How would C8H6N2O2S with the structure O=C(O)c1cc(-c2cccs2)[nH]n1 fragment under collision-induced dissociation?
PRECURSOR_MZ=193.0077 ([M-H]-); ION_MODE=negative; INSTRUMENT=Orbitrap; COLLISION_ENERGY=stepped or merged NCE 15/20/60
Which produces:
strong (>30%): 65.014 149.017
medium (5-30%): 40.019 56.980 82.996 107.991 193.007
